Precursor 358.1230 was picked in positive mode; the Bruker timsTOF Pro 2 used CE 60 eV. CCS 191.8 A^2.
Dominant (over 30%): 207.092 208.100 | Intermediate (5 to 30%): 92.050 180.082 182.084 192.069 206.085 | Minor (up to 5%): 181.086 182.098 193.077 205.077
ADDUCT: [M+H]+
NEUTRAL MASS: 357.1147
PRECURSOR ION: C18H20N3O3S+
FORMULA: C18H19N3O3S
RDBE: 11
SMILES: Cc1ccc2nc(-c3cccc(S(=O)(=O)N4CCOCC4)c3)cn2c1
